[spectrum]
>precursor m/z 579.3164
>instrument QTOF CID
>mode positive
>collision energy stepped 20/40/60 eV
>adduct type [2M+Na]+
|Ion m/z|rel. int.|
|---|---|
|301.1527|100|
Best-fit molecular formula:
C15H22N2O3
